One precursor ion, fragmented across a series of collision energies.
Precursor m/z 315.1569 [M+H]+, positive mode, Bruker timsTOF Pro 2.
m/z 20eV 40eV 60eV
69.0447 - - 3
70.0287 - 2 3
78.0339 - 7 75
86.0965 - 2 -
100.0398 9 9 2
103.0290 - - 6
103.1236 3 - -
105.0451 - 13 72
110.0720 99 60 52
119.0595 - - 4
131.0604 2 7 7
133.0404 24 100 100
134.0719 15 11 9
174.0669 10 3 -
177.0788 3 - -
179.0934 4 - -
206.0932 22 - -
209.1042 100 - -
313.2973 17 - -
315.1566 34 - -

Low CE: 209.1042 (C9H13N4O2+) most intense. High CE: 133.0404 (C7H5N2O+) most intense.
Q: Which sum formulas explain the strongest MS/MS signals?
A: 209.1042 C9H13N4O2+, 206.0932 C10H12N3O2+, 174.0669 C9H8N3O+, 134.0719 C7H8N3+, 133.0404 C7H5N2O+, 110.0720 C5H8N3+, 105.0451 C6H5N2+, 78.0339 C5H4N+
Q: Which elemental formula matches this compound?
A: C15H18N6O2
Q: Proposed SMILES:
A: O(C)C1CC(c2nc(C)n[nH]2)N(C(=O)c2cc(C#N)cn2C)C1
